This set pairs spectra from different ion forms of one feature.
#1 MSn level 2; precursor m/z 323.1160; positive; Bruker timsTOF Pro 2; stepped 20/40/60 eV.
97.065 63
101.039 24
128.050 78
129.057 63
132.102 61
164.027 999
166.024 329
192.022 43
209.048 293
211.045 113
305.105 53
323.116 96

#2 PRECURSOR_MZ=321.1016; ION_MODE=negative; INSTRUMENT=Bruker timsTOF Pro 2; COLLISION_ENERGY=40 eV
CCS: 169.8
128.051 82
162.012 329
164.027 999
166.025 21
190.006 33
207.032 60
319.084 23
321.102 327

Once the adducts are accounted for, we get 322.1087 from 323.1160 as [M+H]+; 322.1089 from 321.1016 as [M-H]-.
- Assigned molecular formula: C16H19ClN2O3
- Annotate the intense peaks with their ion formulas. from the [M+H]+ precursor, 209.048 C10H10ClN2O+, 164.027 C9H7ClN+, 129.057 C9H7N+, 128.050 C9H6N+, 97.065 C6H9O+
- Candidate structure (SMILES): O=C(Cc1c[nH]c2ccc(Cl)cc12)NC1(CO)CCOCC1
